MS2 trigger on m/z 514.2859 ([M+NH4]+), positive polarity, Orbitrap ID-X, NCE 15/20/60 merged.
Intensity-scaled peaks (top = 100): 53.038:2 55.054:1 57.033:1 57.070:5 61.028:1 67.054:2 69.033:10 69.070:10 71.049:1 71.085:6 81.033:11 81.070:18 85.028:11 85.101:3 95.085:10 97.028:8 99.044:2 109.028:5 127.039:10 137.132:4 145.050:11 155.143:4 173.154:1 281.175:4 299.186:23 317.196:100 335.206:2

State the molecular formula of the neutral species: C22H40O12. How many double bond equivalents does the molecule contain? 3. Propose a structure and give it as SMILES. CC(C)CCCCCCC(=O)OCC1OC(OC2OC(CO)C(O)C(O)C2O)C(O)C(O)C1O.
